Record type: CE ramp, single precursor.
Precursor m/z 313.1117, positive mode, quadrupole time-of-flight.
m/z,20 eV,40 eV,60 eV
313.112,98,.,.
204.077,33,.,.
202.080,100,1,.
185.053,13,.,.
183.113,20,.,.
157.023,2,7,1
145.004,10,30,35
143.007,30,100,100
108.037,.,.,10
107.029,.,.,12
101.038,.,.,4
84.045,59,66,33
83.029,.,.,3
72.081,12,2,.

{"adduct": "[M+H]+", "formula": "C15H18ClFN2O2", "smiles": "CC(C)(CNC(=O)C1CCC(=O)N1)c1c(F)cccc1Cl", "name": "N-[2-(2-chloro-6-fluorophenyl)-2-methylpropyl]-5-oxopyrrolidine-2-carboxamide"}
